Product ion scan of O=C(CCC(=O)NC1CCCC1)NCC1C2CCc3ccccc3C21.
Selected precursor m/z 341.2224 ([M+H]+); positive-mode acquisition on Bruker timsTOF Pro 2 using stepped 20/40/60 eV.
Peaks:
strong (>30%): 100.040 [C4H6NO2+] 129.070 [C10H9+] 157.102 [C12H13+] 168.103 [C9H14NO2+] 256.134 [C16H18NO2+]
medium (5-30%): 115.055 [C9H7+] 116.062 [C9H8+] 128.063 [C10H8+] 141.070 [C11H9+] 142.078 [C11H10+] 341.223 [C21H29N2O2+]
weak (<5%): 127.055 [C10H7+]
Ion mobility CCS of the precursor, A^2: 198.7
